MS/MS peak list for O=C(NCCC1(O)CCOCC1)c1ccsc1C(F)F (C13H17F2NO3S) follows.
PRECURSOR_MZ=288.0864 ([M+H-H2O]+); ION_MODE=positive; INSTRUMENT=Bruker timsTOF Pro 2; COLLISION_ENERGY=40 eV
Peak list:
77.0403 [180]
81.0702 [196] (C6H9+)
91.0535 [173] (C7H7+)
93.0707 [49]
119.0869 [48]
122.0070 [70]
132.9922 [375] (C5H3F2S+)
136.0301 [58]
138.0006 [169] (C6H4NOS+)
139.9963 [108] (C6H3FNS+)
160.9875 [999] (C6H3F2OS+)
